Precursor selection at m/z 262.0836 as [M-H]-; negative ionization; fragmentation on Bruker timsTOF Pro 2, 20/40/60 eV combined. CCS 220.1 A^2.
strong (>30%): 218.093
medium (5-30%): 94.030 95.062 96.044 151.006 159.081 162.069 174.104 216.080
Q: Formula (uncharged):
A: C12H13N3O4
Q: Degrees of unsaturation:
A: 8
Q: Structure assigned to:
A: 5-{[(1,5-dimethyl-1H-pyrazol-3-yl)formamido]methyl}furan-2-carboxylic acid
Q: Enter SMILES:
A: Cc1cc(C(=O)NCc2ccc(C(=O)O)o2)nn1C
